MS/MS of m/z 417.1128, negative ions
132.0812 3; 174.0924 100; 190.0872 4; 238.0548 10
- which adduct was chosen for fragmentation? [M-H]-
- Write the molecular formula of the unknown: C20H22N2O6S
- State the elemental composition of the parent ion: C20H21N2O6S-
- Main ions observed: 238.0548 C11H12NO3S-; 174.0924 C11H12NO-
- Determine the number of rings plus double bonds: 11
- Proposed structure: C1c2cc(S(=O)(=O)Nc3c(C)ccc(C(=O)OC)c3O)ccc2N(C(C)=O)C1C
- Identity: methyl 3-(1-acetyl-2-methyl-2,3-dihydro-1H-indole-5-sulfonamido)-2-hydroxy-4-methylbenzoate
- MS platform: Bruker timsTOF Pro 2
- Collision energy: 60 eV
- CCS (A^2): 190.9
